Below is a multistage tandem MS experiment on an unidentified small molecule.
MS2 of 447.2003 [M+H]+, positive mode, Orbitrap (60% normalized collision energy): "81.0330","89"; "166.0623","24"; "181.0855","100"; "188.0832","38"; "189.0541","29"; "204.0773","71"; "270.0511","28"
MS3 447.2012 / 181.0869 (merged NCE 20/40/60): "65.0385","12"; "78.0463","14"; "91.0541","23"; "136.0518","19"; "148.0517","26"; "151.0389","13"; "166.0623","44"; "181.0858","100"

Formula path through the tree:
C24H31O8+, minus C14H18O5 gives C10H13O3+
Question: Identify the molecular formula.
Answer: C24H30O8
Question: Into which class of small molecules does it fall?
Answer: Lignans, neolignans and related compounds / Furanoid lignans
Question: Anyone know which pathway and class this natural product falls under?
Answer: Shikimates and Phenylpropanoids / Lignans
Question: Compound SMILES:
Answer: COc1cc(C2OCC3C(c4cc(OC)c(OC)c(OC)c4)OCC23)cc(OC)c1OC
Question: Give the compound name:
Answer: Yangambin
